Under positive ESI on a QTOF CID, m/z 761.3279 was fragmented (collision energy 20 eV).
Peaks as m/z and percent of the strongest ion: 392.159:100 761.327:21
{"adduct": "[2M+Na]+", "formula": "C20H23N3O4"}
